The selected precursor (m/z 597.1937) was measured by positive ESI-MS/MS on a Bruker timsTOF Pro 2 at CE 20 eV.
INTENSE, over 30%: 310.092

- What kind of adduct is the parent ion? [2M+Na]+
- what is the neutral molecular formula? C13H13N5O3
- Fragment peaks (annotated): 310.092 C13H13N5NaO3+
